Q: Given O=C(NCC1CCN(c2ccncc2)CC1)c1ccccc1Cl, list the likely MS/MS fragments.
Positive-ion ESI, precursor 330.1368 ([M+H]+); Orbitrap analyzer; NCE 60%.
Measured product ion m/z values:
79.0415   4;
80.0493   3;
95.0602   4;
107.0602   10;
108.0680   19;
120.0680   5;
121.0759   4;
133.0759   3;
138.9944   100;
161.1072   4;
175.1229   13;
330.1364   14
